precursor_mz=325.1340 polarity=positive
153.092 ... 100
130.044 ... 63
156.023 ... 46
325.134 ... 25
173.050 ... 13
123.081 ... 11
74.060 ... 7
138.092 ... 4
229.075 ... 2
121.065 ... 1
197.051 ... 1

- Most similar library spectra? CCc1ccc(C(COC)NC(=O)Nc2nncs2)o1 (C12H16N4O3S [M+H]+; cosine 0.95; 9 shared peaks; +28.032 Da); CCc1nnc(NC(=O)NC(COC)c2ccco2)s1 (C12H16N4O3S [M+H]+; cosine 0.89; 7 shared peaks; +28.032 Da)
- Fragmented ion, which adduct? [M+H]+
- Give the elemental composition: C14H20N4O3S
- Formula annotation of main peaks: 156.023 C5H6N3OS+, 153.092 C9H13O2+, 130.044 C4H8N3S+
- Putative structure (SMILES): o1c(CC)ccc1C(COC)NC(=O)Nc1nnc(CC)s1
- Known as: 1-(5-ethyl-1,3,4-thiadiazol-2-yl)-3-[1-(5-ethylfuran-2-yl)-2-methoxyethyl]urea
- MS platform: Bruker timsTOF Pro 2
- Which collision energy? 20 eV
- Collision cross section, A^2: 181.1
